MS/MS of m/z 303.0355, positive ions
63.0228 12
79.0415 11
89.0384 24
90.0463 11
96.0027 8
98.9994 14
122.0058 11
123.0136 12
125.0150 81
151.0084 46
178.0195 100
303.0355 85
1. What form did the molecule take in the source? [M+H]+
2. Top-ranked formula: C15H11ClN2OS
3. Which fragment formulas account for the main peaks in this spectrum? 178.0195 C8H6N2OS+, 125.0150 C7H6Cl+, 90.0463 C7H6+, 89.0384 C7H5+
4. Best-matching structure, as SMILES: c12ccccc1c(=O)n(Cc1ccccc1Cl)c(=S)[nH]2
5. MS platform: Orbitrap ID-X, MSn scans merged into one pseudo-MS2
6. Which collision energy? merged NCE 20/40/45/60
